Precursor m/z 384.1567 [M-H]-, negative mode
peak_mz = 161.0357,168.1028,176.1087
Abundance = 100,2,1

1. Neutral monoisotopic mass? 385.1638
2. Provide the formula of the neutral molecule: C20H23N3O5
3. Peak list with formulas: 161.0357 C8H5N2O2-
4. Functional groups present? carboxylic acid; amide; benzene ring; pyrrolidine; pyrimidine
5. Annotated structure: O=C(O)C1CC2CCCCC2N1C(=O)CCn1c(=O)[nH]c(=O)c2ccccc21
6. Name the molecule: 1-[3-(2,4-dioxo-1,2,3,4-tetrahydroquinazolin-1-yl)propanoyl]-octahydro-1H-indole-2-carboxylic acid
7. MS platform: Bruker timsTOF Pro 2
8. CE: 60 eV
9. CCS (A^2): 189.9
